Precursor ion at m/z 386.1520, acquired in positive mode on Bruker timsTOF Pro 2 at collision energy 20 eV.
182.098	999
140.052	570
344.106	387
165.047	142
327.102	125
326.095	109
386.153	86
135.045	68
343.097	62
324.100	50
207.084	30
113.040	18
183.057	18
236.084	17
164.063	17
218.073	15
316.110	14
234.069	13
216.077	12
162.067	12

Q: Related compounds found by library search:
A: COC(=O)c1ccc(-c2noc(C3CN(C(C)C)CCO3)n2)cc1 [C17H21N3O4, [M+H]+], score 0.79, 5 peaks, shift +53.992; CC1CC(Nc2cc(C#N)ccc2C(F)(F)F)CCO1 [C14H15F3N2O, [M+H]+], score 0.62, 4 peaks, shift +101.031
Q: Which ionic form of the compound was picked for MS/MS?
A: [M+H]+
Q: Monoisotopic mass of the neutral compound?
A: 385.1438
Q: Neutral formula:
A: C20H20FN3O4
Q: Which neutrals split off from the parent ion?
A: C3H6 (propene) to 344.106
Q: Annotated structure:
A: CC(C)Oc1ccc(F)cc1NCc1noc(C2COc3ccccc3O2)n1
